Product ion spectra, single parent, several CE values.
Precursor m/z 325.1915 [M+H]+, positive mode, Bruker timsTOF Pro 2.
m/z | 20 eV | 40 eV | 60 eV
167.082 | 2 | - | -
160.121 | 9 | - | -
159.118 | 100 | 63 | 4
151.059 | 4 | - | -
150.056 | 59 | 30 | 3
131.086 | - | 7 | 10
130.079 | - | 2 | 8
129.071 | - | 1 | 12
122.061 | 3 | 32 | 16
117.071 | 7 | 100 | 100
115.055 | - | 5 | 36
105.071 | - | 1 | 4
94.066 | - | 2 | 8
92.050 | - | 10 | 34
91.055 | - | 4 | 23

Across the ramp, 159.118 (C12H15+) is the base peak at the low end and 117.071 (C9H9+) at the high end.
Chemical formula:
C20H24N2O2
Top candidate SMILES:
CC1(C)CCc2ccccc2C1NC(=O)Cn1cccc(C)c1=O
